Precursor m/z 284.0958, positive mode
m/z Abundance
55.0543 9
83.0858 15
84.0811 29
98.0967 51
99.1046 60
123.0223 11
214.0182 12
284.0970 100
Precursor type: [M+H]+. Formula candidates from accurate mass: C12H15FN3O2P (-0.2 ppm), C10H18FNO5S (-1.6 ppm), C13H17NO4S (+2.5 ppm); 13 CHNOPSFCl formulas within 5 ppm. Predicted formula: C13H17NO4S. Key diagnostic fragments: 84.0811 = tetrahydropyridinium (piperidine type). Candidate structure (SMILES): C1(C)CCCN(S(=O)(=O)c2ccc(C(=O)O)cc2)C1. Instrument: Orbitrap ID-X. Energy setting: NCE 20.
